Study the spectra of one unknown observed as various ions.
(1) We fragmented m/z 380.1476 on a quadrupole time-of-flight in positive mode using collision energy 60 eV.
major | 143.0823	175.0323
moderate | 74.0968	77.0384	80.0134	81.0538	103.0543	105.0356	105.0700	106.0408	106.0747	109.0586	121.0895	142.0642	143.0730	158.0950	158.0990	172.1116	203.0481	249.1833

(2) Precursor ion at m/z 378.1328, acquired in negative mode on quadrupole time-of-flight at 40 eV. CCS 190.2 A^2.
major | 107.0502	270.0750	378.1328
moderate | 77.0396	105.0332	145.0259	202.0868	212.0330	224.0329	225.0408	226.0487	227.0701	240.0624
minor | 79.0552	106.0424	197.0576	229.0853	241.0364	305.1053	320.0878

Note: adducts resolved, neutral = 379.1403 from 380.1476 as [M+H]+; 379.1401 from 378.1328 as [M-H]-.
Which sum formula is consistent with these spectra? C20H20F3NO3
Q: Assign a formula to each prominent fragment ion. from the [M+H]+ precursor, 158.0950 C11H12N+; 143.0730 C10H9N+; 106.0408 C7H6O+; 77.0384 C6H5+; 74.0968 C4H12N+
Name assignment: N-{4-[3-(trifluoromethyl)phenyl]oxan-4-yl}-4H,5H,6H-cyclopenta[c]furan-1-carboxamide
Inferred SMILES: O=C(NC1(c2cccc(C(F)(F)F)c2)CCOCC1)c1occ2c1CCC2
